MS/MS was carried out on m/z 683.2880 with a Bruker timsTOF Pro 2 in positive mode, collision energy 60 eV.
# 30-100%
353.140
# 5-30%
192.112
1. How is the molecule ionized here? [2M+Na]+
2. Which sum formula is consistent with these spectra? C17H19FN4O2
3. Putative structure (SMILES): O=C(c1cc2c(F)cccc2[nH]1)N1CCCC(N2CCNC2=O)C1
